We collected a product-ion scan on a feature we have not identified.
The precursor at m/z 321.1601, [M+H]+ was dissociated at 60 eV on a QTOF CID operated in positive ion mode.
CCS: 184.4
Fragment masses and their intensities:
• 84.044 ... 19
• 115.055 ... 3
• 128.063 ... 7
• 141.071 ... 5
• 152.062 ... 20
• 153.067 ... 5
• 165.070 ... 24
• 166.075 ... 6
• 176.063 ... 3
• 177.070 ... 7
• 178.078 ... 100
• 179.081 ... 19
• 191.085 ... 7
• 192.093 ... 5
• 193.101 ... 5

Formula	C20H20N2O2
Name	5-[4-(naphthalen-1-yl)-1,2,3,6-tetrahydropyridine-1-carbonyl]pyrrolidin-2-one
Smiles	O=C1CCC(C(=O)N2CC=C(c3cccc4ccccc34)CC2)N1
